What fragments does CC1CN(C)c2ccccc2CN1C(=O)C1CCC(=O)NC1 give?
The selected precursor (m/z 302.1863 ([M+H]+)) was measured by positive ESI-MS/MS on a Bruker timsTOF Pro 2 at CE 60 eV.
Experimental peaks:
91.055; 22 / 96.045; 12 / 106.066; 19 / 112.077; 26 / 117.058; 5 / 118.066; 26 / 119.074; 6 / 120.082; 23 / 121.089; 11 / 126.091; 7 / 130.065; 15 / 131.073; 8 / 132.081; 14 / 134.097; 17 / 144.082; 100 / 145.089; 79 / 148.113; 8 / 154.086; 23 / 160.113; 9 / 161.108; 10
